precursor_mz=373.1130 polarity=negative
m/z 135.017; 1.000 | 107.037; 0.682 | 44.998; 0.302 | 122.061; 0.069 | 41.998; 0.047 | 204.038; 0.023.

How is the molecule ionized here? [M+HCOO]-. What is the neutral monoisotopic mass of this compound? 328.1147. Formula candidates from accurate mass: C14H15F3N4O2 (+0.3 ppm), C10H21ClN4O6 (-0.5 ppm), C12H20F3N2O3P (-4.8 ppm); 31 CHNOPSFCl formulas within 5 ppm. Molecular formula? C14H15F3N4O2. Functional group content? methoxy, urea, benzene ring, pyrazole, trifluoromethyl. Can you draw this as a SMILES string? FC(F)(F)c1ccn(CCNC(=O)Nc2cccc(OC)c2)n1. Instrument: Orbitrap ID-X. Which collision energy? NCE 60.
